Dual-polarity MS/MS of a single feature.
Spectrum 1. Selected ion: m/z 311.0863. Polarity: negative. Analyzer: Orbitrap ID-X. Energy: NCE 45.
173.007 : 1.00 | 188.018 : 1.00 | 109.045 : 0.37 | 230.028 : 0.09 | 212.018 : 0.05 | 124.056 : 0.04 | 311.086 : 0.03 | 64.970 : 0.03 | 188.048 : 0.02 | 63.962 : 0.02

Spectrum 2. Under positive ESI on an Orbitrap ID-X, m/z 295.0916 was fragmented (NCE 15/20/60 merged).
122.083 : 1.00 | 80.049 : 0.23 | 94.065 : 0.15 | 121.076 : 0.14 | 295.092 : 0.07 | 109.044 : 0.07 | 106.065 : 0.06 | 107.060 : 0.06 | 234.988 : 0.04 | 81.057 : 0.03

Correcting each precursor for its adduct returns 312.0936 from 311.0863 as [M-H]-, 312.0949 from 295.0916 as [M+H-H2O]+.
- What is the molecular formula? C14H17FN2O3S
- What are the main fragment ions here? from the [M+H-H2O]+ precursor, 122.083 C7H10N2+; 121.076 C7H9N2+; 109.044 C7H6F+; 94.065 C6H8N+; 80.049 C5H6N+
- Inferred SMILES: Cc1cc(F)ccc1S(=O)(=O)NCC(O)c1cccn1C
